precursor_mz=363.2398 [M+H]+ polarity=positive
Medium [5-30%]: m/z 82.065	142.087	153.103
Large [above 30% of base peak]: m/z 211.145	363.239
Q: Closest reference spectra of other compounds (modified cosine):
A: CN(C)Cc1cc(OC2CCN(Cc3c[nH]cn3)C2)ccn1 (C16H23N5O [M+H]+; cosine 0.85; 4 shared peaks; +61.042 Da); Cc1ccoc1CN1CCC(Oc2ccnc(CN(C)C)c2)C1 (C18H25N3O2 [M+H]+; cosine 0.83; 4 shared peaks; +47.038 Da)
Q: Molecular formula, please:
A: C19H30N4O3
Q: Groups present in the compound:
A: amide; tertiary amine; pyridine; morpholine; pyrrolidine
Q: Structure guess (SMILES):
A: CN(C)Cc1cc(OC2CCN(CCC(=O)N3CCOCC3)C2)ccn1
Q: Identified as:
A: 3-[3-({2-[(dimethylamino)methyl]pyridin-4-yl}oxy)pyrrolidin-1-yl]-1-(morpholin-4-yl)propan-1-one
Q: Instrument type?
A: Bruker timsTOF Pro 2
Q: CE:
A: 20 eV
Q: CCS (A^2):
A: 183.3
